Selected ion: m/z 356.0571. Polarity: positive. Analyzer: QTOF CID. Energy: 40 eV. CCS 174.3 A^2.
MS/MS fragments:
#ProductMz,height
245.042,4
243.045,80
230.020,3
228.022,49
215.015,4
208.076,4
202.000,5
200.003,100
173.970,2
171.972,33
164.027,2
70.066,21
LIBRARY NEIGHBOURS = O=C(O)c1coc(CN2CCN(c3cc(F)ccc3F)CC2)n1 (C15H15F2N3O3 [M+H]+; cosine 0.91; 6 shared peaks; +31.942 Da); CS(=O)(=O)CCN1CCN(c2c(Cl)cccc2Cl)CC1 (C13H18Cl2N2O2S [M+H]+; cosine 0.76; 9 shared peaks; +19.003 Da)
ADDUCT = [M+H]+
FORMULA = C15H15Cl2N3O3
PRECURSOR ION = C15H16Cl2N3O3+
SMILES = O=C(O)c1coc(CN2CCN(c3ccc(Cl)cc3Cl)CC2)n1
